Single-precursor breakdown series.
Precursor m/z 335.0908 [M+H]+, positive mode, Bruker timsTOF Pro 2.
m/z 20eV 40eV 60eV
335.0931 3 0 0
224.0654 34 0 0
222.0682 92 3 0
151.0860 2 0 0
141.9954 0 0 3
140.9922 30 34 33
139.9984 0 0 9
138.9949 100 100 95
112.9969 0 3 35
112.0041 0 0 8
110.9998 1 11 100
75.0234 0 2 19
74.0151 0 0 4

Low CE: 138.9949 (C7H4ClO+) most intense. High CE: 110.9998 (C6H4Cl+) most intense.
- Fragmentation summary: 222.0682 C12H13ClNO+, 138.9949 C7H4ClO+, 110.9998 C6H4Cl+, 75.0234 C6H3+
- MolecularFormula: C15H15ClN4O3
- Resolved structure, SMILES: O=C(O)c1cn(C2CCCN(C(=O)c3ccccc3Cl)C2)nn1
